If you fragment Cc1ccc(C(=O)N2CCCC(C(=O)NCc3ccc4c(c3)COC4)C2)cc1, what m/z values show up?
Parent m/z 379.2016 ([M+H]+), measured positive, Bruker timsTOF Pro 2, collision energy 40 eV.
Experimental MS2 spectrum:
# over 30%
119.0497 [C8H7O+]
# 5 to 30%
91.0549 [C7H7+] 105.0705 [C8H9+] 133.0651 [C9H9O+]
CCS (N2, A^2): 197.1
